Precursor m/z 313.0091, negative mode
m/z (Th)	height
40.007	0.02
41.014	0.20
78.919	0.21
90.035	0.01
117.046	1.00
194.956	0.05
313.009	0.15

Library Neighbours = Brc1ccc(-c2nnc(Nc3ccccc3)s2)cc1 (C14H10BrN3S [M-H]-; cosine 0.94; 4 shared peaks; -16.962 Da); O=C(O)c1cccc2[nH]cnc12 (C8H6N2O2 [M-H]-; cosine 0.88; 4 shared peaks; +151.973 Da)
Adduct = [M-H]-
Formula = C14H11BrN4
Diagnostic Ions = 78.919 = bromide
Smiles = Nc1c(-c2ccc(Br)cc2)nnn1-c1ccccc1
Instrument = Orbitrap ID-X, MSn scans merged into one pseudo-MS2
Collision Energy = NCE 20/30/40/60 merged
